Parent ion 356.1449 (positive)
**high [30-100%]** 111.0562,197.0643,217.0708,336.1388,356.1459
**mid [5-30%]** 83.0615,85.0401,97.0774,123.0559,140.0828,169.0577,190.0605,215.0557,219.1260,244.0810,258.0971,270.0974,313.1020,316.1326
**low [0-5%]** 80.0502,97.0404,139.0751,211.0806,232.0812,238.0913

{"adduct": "[M+H]+", "candidate_formulas": "C14H16F3N7O (+2.2 ppm), C10H21F4N3O6 (+2.7 ppm), C14H24F2NO5P (+4.5 ppm), C19H18F5N (+4.7 ppm), C19H21N3O2S (+6.1 ppm); 69 CHNOPSFCl formulas within 10 ppm", "formula": "C14H16F3N7O", "precursor_ion": "C14H17F3N7O+", "fragments": "336.1388 C14H16F2N7O+; 316.1326 C14H15FN7O+; 258.0971 C10H11F3N5+; 217.0708 C8H8F3N4+; 140.0828 C6H10N3O+; 111.0562 C5H7N2O+; 97.0774 C5H9N2+; 85.0401 C3H5N2O+", "neutral_losses": "FH (hydrogen fluoride) to 336.1388", "smiles": "FC(F)(F)c1nnc2c(C)c(C)c(N3CCN4C(=O)NCC4C3)nn12", "instrument": "Bruker timsTOF Pro 2", "collision_energy": "40 eV", "ccs": "174.2"}
